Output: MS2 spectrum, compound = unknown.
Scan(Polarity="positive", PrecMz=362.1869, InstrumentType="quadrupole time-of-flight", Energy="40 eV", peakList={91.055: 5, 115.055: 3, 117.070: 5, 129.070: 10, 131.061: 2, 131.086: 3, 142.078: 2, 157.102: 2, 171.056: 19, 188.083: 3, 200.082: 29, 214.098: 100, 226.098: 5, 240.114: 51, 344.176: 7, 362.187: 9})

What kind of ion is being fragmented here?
[M+H]+
Neutral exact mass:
361.1790
Precursor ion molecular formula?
C22H24N3O2+
Identify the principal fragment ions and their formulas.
240.114 C14H14N3O+; 214.098 C12H12N3O+; 200.082 C11H10N3O+; 171.056 C10H7N2O+; 129.070 C10H9+
Annotate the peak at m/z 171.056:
C10H7N2O+
Determine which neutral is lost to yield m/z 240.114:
C8H10O
Signature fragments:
91.055 = benzyl/tropylium
Best-fit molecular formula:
C22H23N3O2
RDB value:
13
Which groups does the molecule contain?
alcohol; aniline nitrogen; benzene ring; piperidine; pyrimidine
Putative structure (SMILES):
OCC1CN(c2nccc(Oc3ccccc3)n2)CCC1c1ccccc1
